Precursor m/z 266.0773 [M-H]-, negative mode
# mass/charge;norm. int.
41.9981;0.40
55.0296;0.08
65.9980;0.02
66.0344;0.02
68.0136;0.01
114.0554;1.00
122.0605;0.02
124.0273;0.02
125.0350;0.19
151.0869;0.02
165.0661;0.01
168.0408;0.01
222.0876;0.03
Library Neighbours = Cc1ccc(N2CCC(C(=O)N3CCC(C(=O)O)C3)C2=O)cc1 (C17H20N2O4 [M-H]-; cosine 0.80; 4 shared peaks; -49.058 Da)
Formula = C11H13N3O5
Precursor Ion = C11H12N3O5-
Fragments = 125.0350 C5H5N2O2-, 114.0554 C5H8NO2-, 41.9981 CNO-
Smiles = Cn1c(=O)[nH]cc(C(=O)N2CCCC2C(=O)O)c1=O
Instrument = Orbitrap ID-X
Collision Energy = NCE 60
